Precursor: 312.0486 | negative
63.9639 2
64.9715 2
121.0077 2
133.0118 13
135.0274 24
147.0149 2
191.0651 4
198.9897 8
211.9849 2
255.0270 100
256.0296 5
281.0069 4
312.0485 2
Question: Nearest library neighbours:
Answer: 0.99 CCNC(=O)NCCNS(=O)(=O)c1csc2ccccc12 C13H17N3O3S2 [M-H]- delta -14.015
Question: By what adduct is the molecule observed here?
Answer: [M-H]-
Question: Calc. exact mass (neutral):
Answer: 313.0555
Question: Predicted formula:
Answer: C12H15N3O3S2
Question: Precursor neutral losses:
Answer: CH5N (methylamine) to 281.0069
Question: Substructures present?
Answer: sulfonamide; urea; benzene ring; thiophene
Question: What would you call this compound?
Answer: 1-[2-(1-benzothiophene-3-sulfonamido)ethyl]-3-methylurea
Question: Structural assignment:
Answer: CNC(=O)NCCNS(=O)(=O)c1csc2ccccc12
Question: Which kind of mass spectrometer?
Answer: Bruker timsTOF Pro 2
Question: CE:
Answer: stepped 20/40/60 eV
Question: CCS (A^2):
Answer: 168.1
